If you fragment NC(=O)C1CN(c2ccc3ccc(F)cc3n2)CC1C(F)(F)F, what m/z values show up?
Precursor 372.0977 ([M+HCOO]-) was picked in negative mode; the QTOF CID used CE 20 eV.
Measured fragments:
306.091 15
306.085 100 C15H11F3N3O-
286.077 19
267.075 41
266.081 11
266.073 81 C15H9FN3O-
161.059 7
161.051 59 C9H6FN2-
112.021 17 C5H3FNO-
92.014 5 C5H2NO-
